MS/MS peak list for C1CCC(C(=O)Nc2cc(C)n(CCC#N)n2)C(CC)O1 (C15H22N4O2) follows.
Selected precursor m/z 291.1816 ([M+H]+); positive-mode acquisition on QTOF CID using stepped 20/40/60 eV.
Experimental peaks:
- Strong, >30%: 291.1817; 151.0982; 113.0963; 98.0715
- Medium, 5-30%: 273.1711; 215.1295; 141.0915; 134.0712; 124.0511; 110.0715; 95.0859; 71.0493; 67.0544
- Weak, <5%: 191.1305; 187.0978; 177.0780; 123.0810; 108.0558; 93.0700; 81.0449
